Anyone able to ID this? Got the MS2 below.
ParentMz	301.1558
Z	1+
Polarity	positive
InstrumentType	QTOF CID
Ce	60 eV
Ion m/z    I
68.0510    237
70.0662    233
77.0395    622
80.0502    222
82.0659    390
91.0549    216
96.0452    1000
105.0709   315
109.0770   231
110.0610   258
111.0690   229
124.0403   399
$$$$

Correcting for [M+H]+, the parent compound comes out at 301.1558 - 1.0073 = 300.1485 Da.
A 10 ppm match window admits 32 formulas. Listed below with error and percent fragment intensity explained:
C14H21FN2O4 0.0 ppm, 95%
C17H20N2O3 +3.8 ppm, 95%
C12H21ClN6O +6.6 ppm, 95%
C11H21N6O2P +7.2 ppm, 95%
Candidate C17H20N2O3 preferred (+3.8 ppm, RDBE 9); candidates such as C14H21FN2O4 achieve the same coverage only with more heteroatom kinds.
Taking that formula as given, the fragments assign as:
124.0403 C6H6NO2+, loss of C11H15NO
105.0709 C8H9+, loss of C9H12N2O3
96.0452 C5H6NO+, loss of C12H15NO2
82.0659 C5H8N+, loss of C12H13NO3
77.0395 C6H5+, loss of C11H16N2O3; phenyl
Parts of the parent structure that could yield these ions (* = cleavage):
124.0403 *C(=O)c1oc(C)nc1C
96.0452 *c1oc(C)nc1C
82.0659 *CC1CCCN1*
77.0395 *c1ccccc1
Best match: Cc1nc(C)c(C(=O)N2CCCC2COc2ccccc2)o1 [C17H20N2O3]
